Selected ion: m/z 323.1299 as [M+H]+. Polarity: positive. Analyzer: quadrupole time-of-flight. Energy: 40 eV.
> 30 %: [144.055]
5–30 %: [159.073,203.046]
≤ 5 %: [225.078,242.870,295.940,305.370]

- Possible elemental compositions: C18H15FN4O (-1.1 ppm), C11H12F2N10 (+3.7 ppm), C10H16F2N6O4 (+7.8 ppm); 53 CHNOPSFCl formulas within 10 ppm
- What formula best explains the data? C18H15FN4O
- Fragment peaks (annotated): 225.078 C12H9N4O+, 144.055 C8H6N3+
- Identify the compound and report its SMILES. C1CC(NCc2cnc3ccc(C#N)cn23)c2cc(F)ccc2O1
